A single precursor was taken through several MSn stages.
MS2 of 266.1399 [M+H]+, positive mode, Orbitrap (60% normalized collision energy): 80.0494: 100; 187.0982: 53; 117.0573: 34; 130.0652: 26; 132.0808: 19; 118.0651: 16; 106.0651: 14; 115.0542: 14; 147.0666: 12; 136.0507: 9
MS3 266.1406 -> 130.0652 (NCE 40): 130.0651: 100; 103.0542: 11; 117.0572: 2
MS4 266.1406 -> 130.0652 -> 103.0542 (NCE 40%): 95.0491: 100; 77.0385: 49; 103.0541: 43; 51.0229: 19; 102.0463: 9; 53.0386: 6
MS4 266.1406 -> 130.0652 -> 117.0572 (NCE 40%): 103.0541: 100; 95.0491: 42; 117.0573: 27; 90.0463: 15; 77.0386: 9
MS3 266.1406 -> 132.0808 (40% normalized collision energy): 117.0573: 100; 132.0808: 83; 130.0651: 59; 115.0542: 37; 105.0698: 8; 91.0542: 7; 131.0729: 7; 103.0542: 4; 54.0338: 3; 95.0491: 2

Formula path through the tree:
C15H16N5+ -(C6H8N4)-> C9H8N+ -(CHN)-> C8H7+
C15H16N5+ -(C6H8N4)-> C9H8N+ -(CH)-> C8H7N+
C15H16N5+ -(C6H6N4)-> C9H10N+
formula	C15H15N5
smiles	Cc1cc(C#N)nc(N2CCCC2c2cccnc2)n1
